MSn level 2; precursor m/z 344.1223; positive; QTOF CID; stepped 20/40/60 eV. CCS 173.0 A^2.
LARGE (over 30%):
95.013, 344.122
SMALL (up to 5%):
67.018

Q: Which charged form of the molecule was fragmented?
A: [M+H]+
Q: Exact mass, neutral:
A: 343.1144
Q: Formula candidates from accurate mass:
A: C10H22N3O8P (+1.7 ppm), C15H16F3N3O3 (+1.9 ppm), C12H21Cl2F2N5 (+2.4 ppm), C12H23ClFN3O3S (+5.1 ppm), C10H17N9O3S (-7.2 ppm); 71 CHNOPSFCl formulas within 10 ppm
Q: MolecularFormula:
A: C15H16F3N3O3
Q: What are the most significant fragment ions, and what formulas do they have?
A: 95.013 C5H3O2+
Q: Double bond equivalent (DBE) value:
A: 8
Q: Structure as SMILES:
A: O=C(c1ccoc1)N1CCC(c2nc(CCC(F)(F)F)no2)CC1
